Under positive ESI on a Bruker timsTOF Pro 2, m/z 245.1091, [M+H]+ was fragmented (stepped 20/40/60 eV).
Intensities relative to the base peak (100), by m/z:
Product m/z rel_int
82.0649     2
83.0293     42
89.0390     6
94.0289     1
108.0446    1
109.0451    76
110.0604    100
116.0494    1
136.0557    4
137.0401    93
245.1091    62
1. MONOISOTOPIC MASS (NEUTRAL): 244.1012
2. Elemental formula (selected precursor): C14H14FN2O+
3. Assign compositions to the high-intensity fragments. 137.0401 C8H6FO+; 136.0557 C8H7FN+; 109.0451 C7H6F+; 89.0390 C7H5+
4. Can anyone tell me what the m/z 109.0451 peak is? C7H6F+
5. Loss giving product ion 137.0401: C6H8N2
6. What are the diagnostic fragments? 109.0451 = fluorobenzyl
7. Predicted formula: C14H13FN2O
8. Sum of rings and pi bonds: 9
9. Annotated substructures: amide, benzene ring, pyridine, aryl fluoride
10. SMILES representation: Cc1ccc(F)c(C(=O)Nc2ccncc2C)c1
11. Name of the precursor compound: 2-fluoro-5-methyl-N-(3-methylpyridin-4-yl)benzamide
